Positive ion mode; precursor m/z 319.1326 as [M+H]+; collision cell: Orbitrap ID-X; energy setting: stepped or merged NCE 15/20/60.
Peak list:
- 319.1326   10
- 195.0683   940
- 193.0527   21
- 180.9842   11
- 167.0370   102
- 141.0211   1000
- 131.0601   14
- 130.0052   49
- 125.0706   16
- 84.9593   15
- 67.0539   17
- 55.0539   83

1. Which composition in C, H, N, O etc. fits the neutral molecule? C16H19ClN4O
2. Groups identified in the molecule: pyridine, piperidine, pyrimidine, aryl chloride
3. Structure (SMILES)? c1cnc(N2CCC(Oc3ncc(CC)cn3)CC2)c(Cl)c1
